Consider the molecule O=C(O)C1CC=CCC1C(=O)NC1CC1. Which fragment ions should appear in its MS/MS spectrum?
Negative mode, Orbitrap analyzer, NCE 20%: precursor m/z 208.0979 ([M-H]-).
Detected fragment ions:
Strong [>30%]:
190.087, 208.097
Medium [5-30%]:
162.092, 164.107
Weak [<5%]:
137.097, 160.076
